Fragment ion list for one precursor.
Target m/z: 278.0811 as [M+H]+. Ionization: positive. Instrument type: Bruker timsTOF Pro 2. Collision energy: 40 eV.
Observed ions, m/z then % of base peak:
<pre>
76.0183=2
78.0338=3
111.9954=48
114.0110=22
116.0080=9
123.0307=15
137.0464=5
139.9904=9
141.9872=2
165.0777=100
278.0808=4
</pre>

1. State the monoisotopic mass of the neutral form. 277.0730
2. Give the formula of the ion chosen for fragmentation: C12H13ClN5O+
3. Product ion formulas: 165.0777 C7H9N4O+, 139.9904 C6H3ClNO+, 123.0307 C4H3N4O+, 114.0110 C5H5ClN+, 111.9954 C5H3ClN+
4. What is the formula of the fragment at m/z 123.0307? C4H3N4O+
5. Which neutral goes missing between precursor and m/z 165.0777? C5H4ClN
6. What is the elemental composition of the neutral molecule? C12H12ClN5O
7. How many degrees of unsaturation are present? 9
8. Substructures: amide, pyridine, aryl chloride
9. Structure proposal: O=C(Nc1nnc2n1CCCC2)c1ccc(Cl)cn1
